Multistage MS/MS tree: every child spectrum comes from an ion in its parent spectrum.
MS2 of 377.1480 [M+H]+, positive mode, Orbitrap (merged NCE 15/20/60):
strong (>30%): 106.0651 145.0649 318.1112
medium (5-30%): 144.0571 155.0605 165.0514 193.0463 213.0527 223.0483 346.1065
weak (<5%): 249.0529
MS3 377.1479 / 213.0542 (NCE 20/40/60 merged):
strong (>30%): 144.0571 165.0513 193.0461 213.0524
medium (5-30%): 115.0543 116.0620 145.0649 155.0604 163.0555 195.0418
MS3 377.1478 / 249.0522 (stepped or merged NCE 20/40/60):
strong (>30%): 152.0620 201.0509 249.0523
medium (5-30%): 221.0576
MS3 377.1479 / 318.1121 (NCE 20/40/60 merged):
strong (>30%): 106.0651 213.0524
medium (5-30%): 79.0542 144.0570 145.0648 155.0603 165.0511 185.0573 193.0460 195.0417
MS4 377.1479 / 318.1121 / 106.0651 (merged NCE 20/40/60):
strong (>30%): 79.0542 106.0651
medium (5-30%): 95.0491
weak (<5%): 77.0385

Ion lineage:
C20H20F3N2O2+, minus C2H5NO gives C18H15F3NO+, minus C11H7F3O gives C7H8N+
formula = C20H19F3N2O2
smiles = C1(c2ccc(C(F)(F)F)cc2)CC1C(=O)NC(C(=O)NC)c1ccccc1
